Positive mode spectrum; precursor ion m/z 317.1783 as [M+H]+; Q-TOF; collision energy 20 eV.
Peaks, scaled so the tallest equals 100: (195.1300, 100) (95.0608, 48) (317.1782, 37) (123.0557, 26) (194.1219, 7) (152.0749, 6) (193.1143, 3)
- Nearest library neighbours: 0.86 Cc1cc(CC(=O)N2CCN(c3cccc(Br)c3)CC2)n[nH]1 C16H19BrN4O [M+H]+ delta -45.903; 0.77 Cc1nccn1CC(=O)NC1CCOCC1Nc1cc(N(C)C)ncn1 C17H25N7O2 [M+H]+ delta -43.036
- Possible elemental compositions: C17H21FN4O (+3.4 ppm), C17H29FS2 (+4.9 ppm), C9H25FN6O3S (+5.5 ppm), C12H21F5N4 (+7.5 ppm); 24 CHNOPSFCl formulas within 10 ppm
- Best-fit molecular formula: C17H21FN4O
- Give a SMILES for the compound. CCCN1CCN(C(=O)Cc2ccn(C)n2)c2cc(F)ccc21
